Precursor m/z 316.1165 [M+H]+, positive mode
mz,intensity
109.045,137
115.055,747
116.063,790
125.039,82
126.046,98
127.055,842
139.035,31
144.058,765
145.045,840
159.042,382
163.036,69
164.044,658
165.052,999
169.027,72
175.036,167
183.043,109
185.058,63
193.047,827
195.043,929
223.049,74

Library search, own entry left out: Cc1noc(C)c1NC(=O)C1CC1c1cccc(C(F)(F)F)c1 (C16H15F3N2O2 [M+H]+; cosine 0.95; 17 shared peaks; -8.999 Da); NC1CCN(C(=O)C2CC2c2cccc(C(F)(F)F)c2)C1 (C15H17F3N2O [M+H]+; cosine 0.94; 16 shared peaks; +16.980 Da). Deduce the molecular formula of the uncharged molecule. C15H16F3NO3. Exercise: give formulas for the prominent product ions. 145.045 C10H6F+, 127.055 C10H7+, 116.063 C9H8+. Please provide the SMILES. CC(CNC(=O)C1CC1c1ccc(C(F)(F)F)cc1)C(=O)O. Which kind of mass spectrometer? Bruker timsTOF Pro 2. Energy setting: 60 eV. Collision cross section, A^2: 176.9.
